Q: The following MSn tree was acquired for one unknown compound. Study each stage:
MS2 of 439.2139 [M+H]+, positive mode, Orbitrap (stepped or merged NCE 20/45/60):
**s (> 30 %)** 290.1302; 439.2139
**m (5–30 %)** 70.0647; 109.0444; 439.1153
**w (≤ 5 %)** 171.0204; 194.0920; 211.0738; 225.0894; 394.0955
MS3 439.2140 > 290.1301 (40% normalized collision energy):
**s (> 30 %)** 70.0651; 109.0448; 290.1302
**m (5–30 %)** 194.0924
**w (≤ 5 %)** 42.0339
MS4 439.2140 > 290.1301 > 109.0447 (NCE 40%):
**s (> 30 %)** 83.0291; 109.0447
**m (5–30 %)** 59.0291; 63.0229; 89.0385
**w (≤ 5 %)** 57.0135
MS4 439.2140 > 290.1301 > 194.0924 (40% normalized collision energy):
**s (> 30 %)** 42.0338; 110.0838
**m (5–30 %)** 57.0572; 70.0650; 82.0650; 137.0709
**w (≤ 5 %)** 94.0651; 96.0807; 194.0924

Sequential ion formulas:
C24H28FN4O3+ -(C9H11NO)-> C15H17FN3O2+ -(C8H11N3O2)-> C7H6F+
C24H28FN4O3+ -(C9H11NO)-> C15H17FN3O2+ -(C6H5F)-> C9H12N3O2+
1. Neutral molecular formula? C24H27FN4O3
2. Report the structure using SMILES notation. O=C(CN1CCC2(CC1)NC(=O)N(Cc1ccc(F)cc1)C2=O)NCCc1ccccc1
